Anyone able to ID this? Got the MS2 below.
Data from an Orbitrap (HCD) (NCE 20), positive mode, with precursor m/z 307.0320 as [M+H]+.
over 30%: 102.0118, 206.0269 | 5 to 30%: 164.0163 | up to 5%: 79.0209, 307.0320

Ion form [M+H]+; neutral M computed as 307.0320 - 1.0073 = 306.0247.
46 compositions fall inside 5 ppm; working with C12H10N4O2S2 (+0.7 ppm; RDBE 10).
Here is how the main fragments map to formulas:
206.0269 C10H8NO2S+, loss of C2H3N3S
164.0163 C8H6NOS+, loss of C4H5N3OS
102.0118 C2H4N3S+, loss of C10H7NO2S
Fragment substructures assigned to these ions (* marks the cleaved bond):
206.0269 *C(=O)CC1Sc2ccccc2NC1=O
164.0163 *C1Sc2ccccc2NC1=O
102.0118 *Nc1nncs1
Result: 2-(3-oxo-3,4-dihydro-2H-1,4-benzothiazin-2-yl)-N-(1,3,4-thiadiazol-2-yl)acetamide | C12H10N4O2S2 | O=C(CC1Sc2ccccc2NC1=O)Nc1nncs1
